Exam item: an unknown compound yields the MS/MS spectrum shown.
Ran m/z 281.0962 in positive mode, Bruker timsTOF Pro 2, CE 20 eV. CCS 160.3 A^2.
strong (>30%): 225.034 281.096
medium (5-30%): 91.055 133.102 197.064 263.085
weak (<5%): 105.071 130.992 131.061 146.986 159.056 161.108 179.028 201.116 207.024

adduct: [M+H]+
neutral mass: 280.0882
precursor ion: C13H17N2O3S+
fragments: 225.034 C9H9N2O3S+, 197.064 C10H13O2S+, 133.102 C10H13+
neutral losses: C4H8 (butene) to 225.034
formula: C13H16N2O3S
rdbe: 7
groups: sulfonamide; benzene ring
smiles: c1cccc(S(=O)(=O)Nc2ccon2)c1C(C)(C)C
